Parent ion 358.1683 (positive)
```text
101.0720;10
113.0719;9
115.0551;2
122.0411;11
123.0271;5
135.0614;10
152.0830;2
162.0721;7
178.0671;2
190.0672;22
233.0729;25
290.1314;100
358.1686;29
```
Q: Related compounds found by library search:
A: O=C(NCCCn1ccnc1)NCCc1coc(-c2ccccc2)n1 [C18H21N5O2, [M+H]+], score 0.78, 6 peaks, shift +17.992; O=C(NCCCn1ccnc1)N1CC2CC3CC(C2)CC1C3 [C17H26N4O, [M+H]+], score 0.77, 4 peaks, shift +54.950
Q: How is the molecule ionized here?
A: [M+H]+
Q: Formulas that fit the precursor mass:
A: C16H25FN3O3P (-2.1 ppm), C9H22F2N9O2P (+2.3 ppm), C18H20FN5O2 (+2.6 ppm), C13H18F3N9 (-7.6 ppm), C16H19F4N5 (+9.4 ppm); 52 CHNOPSFCl formulas within 10 ppm
Q: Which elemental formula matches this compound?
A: C18H20FN5O2
Q: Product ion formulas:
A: 290.1314 C15H17FN3O2+, 233.0729 C12H10FN2O2+, 190.0672 C11H9FNO+
Q: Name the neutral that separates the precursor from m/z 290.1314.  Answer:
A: C3H4N2
Q: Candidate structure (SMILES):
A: O=C(NCCCn1ccnc1)NCCc1coc(-c2ccc(F)cc2)n1
Q: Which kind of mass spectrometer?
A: Bruker timsTOF Pro 2
Q: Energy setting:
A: stepped 20/40/60 eV
Q: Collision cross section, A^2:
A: 179.7
